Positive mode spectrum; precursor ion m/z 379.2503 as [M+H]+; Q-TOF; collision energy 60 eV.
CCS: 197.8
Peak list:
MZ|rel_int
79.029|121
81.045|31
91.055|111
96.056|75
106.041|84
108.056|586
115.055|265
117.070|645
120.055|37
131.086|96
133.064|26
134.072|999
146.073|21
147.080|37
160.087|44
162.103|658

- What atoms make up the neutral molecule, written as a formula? C23H30N4O
- Top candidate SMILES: CC(C)(C)c1ccc(C2(C(=O)NC3CCCN(c4ncccn4)C3)CC2)cc1
